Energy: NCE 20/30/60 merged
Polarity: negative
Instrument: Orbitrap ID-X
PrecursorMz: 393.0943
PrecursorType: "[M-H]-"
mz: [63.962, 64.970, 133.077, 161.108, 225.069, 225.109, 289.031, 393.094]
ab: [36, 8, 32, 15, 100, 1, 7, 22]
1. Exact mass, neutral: 394.1021
2. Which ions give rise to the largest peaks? 225.069 C10H13N2O2S-; 161.108 C10H13N2-; 133.077 C8H9N2-; 64.970 HO2S-; 63.962 O2S-
3. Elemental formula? C18H22N2O4S2
4. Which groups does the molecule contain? aniline nitrogen, sulfonamide, benzene ring
5. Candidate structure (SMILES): Cc1ccc(N2CCCS2(=O)=O)cc1NS(=O)(=O)CCc1ccccc1
